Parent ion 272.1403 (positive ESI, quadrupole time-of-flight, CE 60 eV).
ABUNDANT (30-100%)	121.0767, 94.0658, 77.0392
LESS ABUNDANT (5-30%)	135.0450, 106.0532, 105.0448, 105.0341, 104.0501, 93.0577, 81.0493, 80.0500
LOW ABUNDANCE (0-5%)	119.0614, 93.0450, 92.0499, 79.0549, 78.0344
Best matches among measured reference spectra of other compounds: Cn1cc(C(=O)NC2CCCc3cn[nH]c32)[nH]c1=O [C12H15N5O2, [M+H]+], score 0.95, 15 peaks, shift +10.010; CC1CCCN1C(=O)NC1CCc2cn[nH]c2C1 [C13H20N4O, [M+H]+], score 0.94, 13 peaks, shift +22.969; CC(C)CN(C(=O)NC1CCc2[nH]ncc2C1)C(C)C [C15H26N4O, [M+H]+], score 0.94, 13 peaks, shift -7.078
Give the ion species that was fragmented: [M+H]+
State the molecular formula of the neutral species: C15H17N3O2
Fragment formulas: 121.0767 C7H9N2+, 94.0658 C6H8N+, 77.0392 C6H5+
Which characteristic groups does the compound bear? secondary amine; benzene ring; pyrazole
Structure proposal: c1cc(CNC2CCCc3cn[nH]c32)c2c(c1)OCO2
